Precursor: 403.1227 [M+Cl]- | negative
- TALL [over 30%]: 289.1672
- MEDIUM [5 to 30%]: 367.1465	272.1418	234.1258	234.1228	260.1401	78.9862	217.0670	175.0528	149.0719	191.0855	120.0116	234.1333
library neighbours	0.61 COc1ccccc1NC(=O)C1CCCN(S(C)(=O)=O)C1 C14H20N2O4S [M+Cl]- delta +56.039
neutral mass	368.1518
formula	C16H24N4O4S
fragments	367.1465 C16H23N4O4S-; 289.1672 C15H21N4O2-; 260.1401 C14H18N3O2-; 234.1228 C12H16N3O2-; 191.0855 C7H15N2O2S-; 149.0719 C8H9N2O-; 120.0116 C3H6NO2S-; 78.9862 CH3O2S-
smiles	CNC(=O)c1cccc(NC(=O)CN2CCCN(S(C)(=O)=O)CC2)c1
instrument	Bruker timsTOF Pro 2
collision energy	40 eV
ccs	191.8
